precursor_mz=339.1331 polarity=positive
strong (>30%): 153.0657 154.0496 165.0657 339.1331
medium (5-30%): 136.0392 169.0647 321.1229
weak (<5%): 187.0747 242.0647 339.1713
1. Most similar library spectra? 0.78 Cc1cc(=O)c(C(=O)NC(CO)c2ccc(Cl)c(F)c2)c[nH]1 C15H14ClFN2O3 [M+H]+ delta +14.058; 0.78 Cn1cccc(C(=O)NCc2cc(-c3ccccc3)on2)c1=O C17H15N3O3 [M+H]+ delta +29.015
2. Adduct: [M+H]+
3. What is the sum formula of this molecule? C19H18N2O4
4. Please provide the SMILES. N1(C(=O)c2cccn(C)c2=O)CCC2(CC1)OC(=O)c1ccccc12
5. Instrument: Orbitrap ID-X
6. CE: 20% (normalized)
